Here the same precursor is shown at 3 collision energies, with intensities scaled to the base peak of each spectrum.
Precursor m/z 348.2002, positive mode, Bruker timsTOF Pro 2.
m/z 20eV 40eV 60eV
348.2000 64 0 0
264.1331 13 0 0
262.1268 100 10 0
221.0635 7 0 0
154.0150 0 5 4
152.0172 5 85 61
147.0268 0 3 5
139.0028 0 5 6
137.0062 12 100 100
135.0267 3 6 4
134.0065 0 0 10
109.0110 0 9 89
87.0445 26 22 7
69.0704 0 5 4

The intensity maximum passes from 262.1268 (C15H20NOS+) at low energy to 137.0062 (C7H5OS+) at high energy.
ADDUCT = [M+H]+
FRAGMENTS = 262.1268 C15H20NOS+, 152.0172 C7H6NOS+, 137.0062 C7H5OS+, 109.0110 C6H5S+
FORMULA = C20H29NO2S
NAME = N-cyclooctyl-2-{[(oxolan-2-yl)methyl]sulfanyl}benzamide
SMILES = O=C(NC1CCCCCCC1)c1ccccc1SCC1CCCO1
